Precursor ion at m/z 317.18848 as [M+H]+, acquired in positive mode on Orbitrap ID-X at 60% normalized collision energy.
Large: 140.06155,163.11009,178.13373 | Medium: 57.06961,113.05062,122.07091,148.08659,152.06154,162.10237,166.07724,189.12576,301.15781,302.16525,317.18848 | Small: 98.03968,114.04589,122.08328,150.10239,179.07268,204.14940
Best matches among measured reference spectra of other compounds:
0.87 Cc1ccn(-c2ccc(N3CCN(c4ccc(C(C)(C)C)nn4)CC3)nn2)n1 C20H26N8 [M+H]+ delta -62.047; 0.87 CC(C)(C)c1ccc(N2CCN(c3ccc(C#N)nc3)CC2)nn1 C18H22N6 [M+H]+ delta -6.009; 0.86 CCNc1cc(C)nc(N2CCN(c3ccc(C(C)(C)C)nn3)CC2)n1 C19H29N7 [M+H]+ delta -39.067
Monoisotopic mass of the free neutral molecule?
316.1812
Candidate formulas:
C16H21FN6 (+0.1 ppm), C18H24F4 (-0.7 ppm), C16H29O4P (+2.7 ppm), C13H22F2N6O (-3.5 ppm), C15H25F5O (-4.3 ppm); 11 CHNOPSFCl formulas within 5 ppm
What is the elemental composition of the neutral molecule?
C16H21FN6
Is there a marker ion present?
57.06961 = butyl cation
Inferred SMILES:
c1(C(C)(C)C)ccc(N2CCN(c3ncc(F)cn3)CC2)nn1
